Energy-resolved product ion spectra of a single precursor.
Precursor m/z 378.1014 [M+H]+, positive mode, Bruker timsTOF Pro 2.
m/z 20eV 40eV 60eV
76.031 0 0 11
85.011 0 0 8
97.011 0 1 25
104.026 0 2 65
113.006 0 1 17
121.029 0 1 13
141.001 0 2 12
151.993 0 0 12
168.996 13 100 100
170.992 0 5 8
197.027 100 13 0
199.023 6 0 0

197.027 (C9H9O3S+) rules the low-energy spectrum, and 168.996 (C7H5O3S+) rules the high-energy one.
{"fragments": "197.027 C9H9O3S+, 168.996 C7H5O3S+, 151.993 C7H4O2S+, 141.001 C6H5O2S+, 121.029 C7H5O2+, 113.006 C5H5OS+, 104.026 C7H4O+, 97.011 C5H5S+", "formula": "C18H19NO6S", "smiles": "CCS(=O)(=O)c1ccccc1C(=O)Nc1cccc(OCC(=O)OC)c1", "name": "methyl 2-{3-[2-(ethanesulfonyl)benzamido]phenoxy}acetate"}
